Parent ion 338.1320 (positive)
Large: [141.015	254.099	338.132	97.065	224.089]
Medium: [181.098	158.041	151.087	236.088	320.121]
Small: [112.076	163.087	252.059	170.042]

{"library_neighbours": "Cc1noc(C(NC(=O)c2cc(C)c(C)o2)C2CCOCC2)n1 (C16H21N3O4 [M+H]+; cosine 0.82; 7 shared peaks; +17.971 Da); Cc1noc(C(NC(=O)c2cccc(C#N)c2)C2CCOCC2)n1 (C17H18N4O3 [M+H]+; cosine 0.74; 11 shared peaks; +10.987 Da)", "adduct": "[M+H]+", "formula": "C16H17F2N3O3", "rdbe": "9", "smiles": "Cc1noc(C(NC(=O)c2cc(F)ccc2F)C2CCOCC2)n1", "instrument": "Bruker timsTOF Pro 2", "collision_energy": "20 eV", "ccs": "177.3"}
